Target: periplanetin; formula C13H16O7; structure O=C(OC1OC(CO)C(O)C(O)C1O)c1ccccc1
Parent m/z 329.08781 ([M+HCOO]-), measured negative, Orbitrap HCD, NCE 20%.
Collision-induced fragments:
LARGE: m/z 44.99783,121.02921
SMALL: m/z 207.05032,283.08102
